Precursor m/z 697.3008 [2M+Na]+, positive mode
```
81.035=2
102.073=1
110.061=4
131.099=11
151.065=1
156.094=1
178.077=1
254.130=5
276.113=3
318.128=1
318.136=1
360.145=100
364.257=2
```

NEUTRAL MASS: 337.1550
FORMULA: C15H20FN5O3
FRAGMENTS: 254.130 C12H17FN3O2+, 131.099 C6H12FN2+
SMILES: Cc1nc(CN2CC(F)CC2CNC(=O)NCc2ccco2)no1
INSTRUMENT: Bruker timsTOF Pro 2
COLLISION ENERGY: 20/40/60 eV combined
CCS: 244.5
